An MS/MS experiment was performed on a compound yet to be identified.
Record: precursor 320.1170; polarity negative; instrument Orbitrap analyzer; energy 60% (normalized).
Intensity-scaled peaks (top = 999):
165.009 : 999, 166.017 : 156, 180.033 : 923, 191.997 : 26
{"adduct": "[M-H]-", "formula": "C16H20ClN3O2", "rdbe": "8", "smiles": "C1CC(CCC(=O)Nc2nc3c(Cl)cccc3n2C)CCO1"}
